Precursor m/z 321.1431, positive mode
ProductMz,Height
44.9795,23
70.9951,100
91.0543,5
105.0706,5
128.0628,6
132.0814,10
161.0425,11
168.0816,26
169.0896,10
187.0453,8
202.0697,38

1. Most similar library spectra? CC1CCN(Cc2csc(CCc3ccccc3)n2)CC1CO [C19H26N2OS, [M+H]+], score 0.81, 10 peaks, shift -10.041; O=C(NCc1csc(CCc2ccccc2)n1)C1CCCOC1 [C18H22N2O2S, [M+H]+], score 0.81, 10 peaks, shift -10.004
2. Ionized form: [M+H]+
3. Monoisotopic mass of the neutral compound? 320.1359
4. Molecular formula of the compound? C17H21FN2OS
5. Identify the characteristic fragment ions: 91.0543 = benzyl/tropylium
6. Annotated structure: OCC1CC(F)CN1Cc1csc(CCc2ccccc2)n1
7. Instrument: Orbitrap ID-X
8. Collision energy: 60% (normalized)
